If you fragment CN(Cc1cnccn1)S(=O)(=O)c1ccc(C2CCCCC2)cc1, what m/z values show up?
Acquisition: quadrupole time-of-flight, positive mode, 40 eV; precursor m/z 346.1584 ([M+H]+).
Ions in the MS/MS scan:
(91.0548) 100 C7H7+; (93.0453) 27 C5H5N2+; (105.0703) 22 C8H9+; (117.0704) 33 C9H9+; (122.0717) 37 C6H8N3+; (131.0860) 22 C10H11+; (159.1173) 85 C12H15+; (187.1235) 61
